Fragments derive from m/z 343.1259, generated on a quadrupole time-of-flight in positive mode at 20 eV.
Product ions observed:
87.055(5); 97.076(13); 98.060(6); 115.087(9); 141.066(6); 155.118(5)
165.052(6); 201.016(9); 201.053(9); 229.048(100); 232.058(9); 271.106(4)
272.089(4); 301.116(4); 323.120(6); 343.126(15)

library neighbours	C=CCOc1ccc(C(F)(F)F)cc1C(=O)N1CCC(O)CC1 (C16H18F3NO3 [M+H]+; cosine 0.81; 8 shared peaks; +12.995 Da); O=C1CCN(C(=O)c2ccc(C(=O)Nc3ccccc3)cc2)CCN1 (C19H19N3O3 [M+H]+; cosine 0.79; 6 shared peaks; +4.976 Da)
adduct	[M+H]+
formula	C16H17F3N2O3
neutral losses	FH (hydrogen fluoride) to 323.120
smiles	C=CCOc1ccc(C(F)(F)F)cc1C(=O)N1CCNC(=O)CC1
name	1-[2-(prop-2-en-1-yloxy)-5-(trifluoromethyl)benzoyl]-1,4-diazepan-5-one
